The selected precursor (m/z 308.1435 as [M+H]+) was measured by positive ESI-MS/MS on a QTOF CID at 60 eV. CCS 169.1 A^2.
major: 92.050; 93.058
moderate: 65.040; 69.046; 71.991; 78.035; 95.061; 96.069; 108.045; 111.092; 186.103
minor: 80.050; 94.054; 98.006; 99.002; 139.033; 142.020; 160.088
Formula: C15H21N3O2S
Smiles: CC(C)c1cnc(S(=O)(=O)Cc2ccccn2)n1C(C)C
